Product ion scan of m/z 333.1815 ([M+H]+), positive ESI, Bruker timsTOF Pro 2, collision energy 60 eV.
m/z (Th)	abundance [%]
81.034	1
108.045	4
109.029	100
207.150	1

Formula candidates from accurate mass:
C11H21F5N6 (-1.7 ppm), C18H24N2O4 (+1.9 ppm), C12H26F2N2O6 (-5.0 ppm), C18H25ClN4 (-7.7 ppm); 35 CHNOPSFCl formulas within 10 ppm
Anyone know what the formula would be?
C18H24N2O4
Which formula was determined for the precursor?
C18H25N2O4+
Write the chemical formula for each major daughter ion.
109.029 C6H5O2+; 108.045 C6H6NO+
Best-matching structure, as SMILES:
Cc1occc1C(=O)NCC(CC(C)C)NC(=O)c1ccoc1C
